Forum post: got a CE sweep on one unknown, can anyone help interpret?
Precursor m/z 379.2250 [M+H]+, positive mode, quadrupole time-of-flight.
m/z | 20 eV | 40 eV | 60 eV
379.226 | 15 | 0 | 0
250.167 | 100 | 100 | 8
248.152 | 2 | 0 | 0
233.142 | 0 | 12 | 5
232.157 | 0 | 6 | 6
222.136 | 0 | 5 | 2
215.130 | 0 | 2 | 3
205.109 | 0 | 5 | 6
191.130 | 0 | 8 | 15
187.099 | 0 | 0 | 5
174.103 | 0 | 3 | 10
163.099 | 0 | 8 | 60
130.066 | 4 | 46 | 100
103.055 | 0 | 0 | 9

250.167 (C12H20N5O+) is most intense at low collision energy but is overtaken by 130.066 (C9H8N+) at high collision energy.
- Peak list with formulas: 250.167 C12H20N5O+; 233.142 C12H17N4O+; 191.130 C10H15N4+; 174.103 C10H12N3+; 163.099 C8H11N4+; 130.066 C9H8N+
- Anyone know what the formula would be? C21H26N6O
- Assigned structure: CNC(=O)c1nc(C)c(C)c(N2CCC(NCc3cccc4cc[nH]c34)C2)n1
- Name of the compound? 4-[(3R)-3-{[(1H-indol-7-yl)methyl]amino}pyrrolidin-1-yl]-N,5,6-trimethylpyrimidine-2-carboxamide
